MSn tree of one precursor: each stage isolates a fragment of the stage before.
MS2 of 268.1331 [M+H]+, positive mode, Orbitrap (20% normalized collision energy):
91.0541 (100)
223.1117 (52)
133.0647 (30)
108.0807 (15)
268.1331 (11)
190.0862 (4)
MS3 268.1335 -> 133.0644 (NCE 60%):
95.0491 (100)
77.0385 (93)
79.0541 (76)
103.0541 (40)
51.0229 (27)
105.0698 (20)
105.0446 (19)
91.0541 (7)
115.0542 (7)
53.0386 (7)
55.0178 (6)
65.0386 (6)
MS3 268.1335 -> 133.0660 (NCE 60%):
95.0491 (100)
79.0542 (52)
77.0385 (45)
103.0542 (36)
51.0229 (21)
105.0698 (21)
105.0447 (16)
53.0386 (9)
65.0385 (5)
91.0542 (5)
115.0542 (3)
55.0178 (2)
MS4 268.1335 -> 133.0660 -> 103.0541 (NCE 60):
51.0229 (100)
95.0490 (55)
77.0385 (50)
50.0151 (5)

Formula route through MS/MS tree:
C17H18NO2+ -(C8H9NO)-> C9H9O+
{"formula": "C17H17NO2", "smiles": "O=C(NCc1ccccc1)C1CCOc2ccccc21"}
